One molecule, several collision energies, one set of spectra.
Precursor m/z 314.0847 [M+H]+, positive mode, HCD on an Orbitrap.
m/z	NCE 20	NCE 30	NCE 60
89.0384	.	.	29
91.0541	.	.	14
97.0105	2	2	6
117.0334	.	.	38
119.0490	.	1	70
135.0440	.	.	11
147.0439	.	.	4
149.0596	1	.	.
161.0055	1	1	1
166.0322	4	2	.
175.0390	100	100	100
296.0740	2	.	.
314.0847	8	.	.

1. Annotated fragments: 175.0390 C10H7O3+, 135.0440 C8H7O2+, 119.0490 C8H7O+, 117.0334 C8H5O+, 91.0541 C7H7+, 89.0384 C7H5+
2. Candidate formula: C17H15NO3S
3. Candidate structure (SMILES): COc1cccc2cc(C(=O)Nc3ccccc3SC)oc12
